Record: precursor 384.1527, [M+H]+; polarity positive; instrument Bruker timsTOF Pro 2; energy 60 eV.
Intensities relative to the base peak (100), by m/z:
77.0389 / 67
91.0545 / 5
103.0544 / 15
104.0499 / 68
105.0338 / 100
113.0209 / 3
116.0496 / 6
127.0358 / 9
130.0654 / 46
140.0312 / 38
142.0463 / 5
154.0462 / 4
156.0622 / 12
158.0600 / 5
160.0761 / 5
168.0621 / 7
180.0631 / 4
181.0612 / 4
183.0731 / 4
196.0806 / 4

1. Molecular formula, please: C21H19F2N3O2
2. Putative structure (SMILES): Cc1nc(-c2ccccc2)oc1C(=O)N1CCN(c2cc(F)ccc2F)CC1
